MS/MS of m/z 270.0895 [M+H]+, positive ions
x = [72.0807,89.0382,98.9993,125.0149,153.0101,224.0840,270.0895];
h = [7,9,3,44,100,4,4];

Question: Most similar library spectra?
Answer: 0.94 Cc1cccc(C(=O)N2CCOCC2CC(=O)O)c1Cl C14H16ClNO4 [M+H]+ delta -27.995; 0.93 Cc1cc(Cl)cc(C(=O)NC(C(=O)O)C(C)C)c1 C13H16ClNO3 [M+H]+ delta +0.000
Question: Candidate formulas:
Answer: C13H16ClNO3 (+1.3 ppm), C11H18ClF2NS (+2.1 ppm), C9H17FNO5P (-2.3 ppm), C11H12FN3O4 (+3.9 ppm); 14 CHNOPSFCl formulas within 5 ppm
Question: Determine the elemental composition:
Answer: C13H16ClNO3
Question: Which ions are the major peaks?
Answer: 153.0101 C8H6ClO+; 125.0149 C7H6Cl+; 89.0382 C7H5+
Question: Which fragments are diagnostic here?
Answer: 125.0149 = chlorobenzyl
Question: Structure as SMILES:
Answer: CCC(C(=O)O)N(C)C(=O)c1ccc(C)cc1Cl
Question: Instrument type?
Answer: Orbitrap ID-X
Question: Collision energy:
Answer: merged NCE 15/20/60
